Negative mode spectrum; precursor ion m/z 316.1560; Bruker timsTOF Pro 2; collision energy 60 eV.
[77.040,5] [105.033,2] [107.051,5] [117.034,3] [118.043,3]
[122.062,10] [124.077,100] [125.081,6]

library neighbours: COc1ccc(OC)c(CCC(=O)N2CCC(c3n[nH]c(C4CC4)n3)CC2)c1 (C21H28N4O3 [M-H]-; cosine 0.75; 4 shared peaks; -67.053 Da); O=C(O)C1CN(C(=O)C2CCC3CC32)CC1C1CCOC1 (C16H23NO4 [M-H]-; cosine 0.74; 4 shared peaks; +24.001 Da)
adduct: [M-H]-
neutral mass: 317.1627
formula: C18H23NO4
fragments: 124.077 C7H10NO-; 122.062 C7H8NO-; 117.034 C8H5O-; 107.051 C7H7O-; 77.040 C6H5-
smiles: C1CC2C(C1)C2C(=O)NCC(Cc1ccccc1OC)C(=O)O
